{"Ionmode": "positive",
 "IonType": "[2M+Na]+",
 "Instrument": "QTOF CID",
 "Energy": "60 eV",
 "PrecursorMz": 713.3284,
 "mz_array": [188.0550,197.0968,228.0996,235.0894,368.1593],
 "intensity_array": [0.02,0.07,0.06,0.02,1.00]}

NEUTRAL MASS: 345.1689
FORMULA: C18H23N3O4
PRECURSOR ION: C36H46N6NaO8+
GROUPS: amide; methoxy; benzene ring; morpholine
SMILES: COc1ccccc1CCC(=O)N1CCOC(C)C1c1nc(C)no1
